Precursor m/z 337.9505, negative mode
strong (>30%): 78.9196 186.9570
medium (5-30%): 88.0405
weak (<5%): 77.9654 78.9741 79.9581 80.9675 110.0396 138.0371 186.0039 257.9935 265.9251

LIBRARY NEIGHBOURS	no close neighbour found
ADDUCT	[M-H]-
FORMULA	C10H11BrFNO4S
DIAGNOSTIC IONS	78.9196 = bromide
SMILES	c1cc(Br)c(CS(=O)(=O)NC(C)C(=O)O)cc1F
INSTRUMENT	Bruker timsTOF Pro 2
COLLISION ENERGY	40 eV
CCS	159.1
